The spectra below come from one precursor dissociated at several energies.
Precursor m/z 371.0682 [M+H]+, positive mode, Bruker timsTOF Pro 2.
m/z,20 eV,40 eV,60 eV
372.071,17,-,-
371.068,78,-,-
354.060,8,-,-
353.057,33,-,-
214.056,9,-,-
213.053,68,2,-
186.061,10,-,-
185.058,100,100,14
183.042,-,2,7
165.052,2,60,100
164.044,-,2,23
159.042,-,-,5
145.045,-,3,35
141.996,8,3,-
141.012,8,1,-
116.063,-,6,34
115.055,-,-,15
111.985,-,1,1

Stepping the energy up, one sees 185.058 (C10H8F3+) lose its lead to 165.052 (C10H7F2+).
Fragments: 353.057 C16H12F3N2O2S+; 213.053 C11H8F3O+; 185.058 C10H8F3+; 165.052 C10H7F2+; 145.045 C10H6F+; 116.063 C9H8+; 115.055 C9H7+
Formula: C16H13F3N2O3S
Smiles: C1CC1(C(=O)NCc1nc(C(=O)O)cs1)c1cccc(C(F)(F)F)c1
